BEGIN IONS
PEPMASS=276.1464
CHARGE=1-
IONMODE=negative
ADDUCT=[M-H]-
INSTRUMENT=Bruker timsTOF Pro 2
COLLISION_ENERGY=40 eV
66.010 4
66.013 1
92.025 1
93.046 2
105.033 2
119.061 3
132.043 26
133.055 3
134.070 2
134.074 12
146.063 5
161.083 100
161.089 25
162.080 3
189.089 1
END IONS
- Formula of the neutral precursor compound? C13H19N5O2
- Compound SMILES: CCCc1cc(N(CCC)CC(=O)O)n2ncnc2n1
